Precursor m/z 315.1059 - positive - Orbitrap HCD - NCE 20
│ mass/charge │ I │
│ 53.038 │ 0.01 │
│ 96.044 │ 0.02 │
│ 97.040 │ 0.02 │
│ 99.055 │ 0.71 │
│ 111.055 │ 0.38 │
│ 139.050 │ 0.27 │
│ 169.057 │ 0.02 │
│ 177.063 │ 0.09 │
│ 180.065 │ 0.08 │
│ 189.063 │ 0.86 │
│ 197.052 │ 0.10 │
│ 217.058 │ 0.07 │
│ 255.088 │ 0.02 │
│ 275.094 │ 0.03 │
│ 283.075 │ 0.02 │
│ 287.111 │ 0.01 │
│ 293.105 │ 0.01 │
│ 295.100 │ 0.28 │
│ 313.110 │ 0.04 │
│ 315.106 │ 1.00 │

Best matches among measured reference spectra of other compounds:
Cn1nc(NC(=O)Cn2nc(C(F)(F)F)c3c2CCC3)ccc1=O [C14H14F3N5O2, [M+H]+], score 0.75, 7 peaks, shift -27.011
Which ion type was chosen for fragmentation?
[M+H]+
What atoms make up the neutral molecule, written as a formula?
C13H13F3N4O2
Report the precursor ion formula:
C13H14F3N4O2+
Exercise: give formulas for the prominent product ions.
295.100 C13H13F2N4O2+; 217.058 C9H8F3N2O+; 197.052 C9H7F2N2O+; 189.063 C8H8F3N2+; 177.063 C7H8F3N2+; 139.050 C6H7N2O2+; 111.055 C5H7N2O+; 99.055 C4H7N2O+
RDB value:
8
Proposed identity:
2-[5-cyclopropyl-3-(trifluoromethyl)-1H-pyrazol-1-yl]-N-(5-methyl-3-isoxazolyl)acetamide
Can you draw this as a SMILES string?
Cc1cc(NC(=O)Cn2nc(C(F)(F)F)cc2C2CC2)no1
